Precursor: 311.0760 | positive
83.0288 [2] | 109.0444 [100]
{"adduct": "[M+H]+", "candidate_formulas": "C12H16F2O5S (+0.2 ppm), C16H11FN4S (-0.4 ppm), C13H12F2N4OS (-4.1 ppm), C13H18ClF2O2P (-4.4 ppm), C12H20Cl2N2OS (+4.5 ppm); 32 CHNOPSFCl formulas within 5 ppm", "formula": "C16H11FN4S", "fragments": "109.0444 C7H6F+", "smiles": "Fc1ccc(CSc2nnc3c(n2)[nH]c2ccccc23)cc1", "instrument": "Orbitrap ID-X", "collision_energy": "NCE 60"}
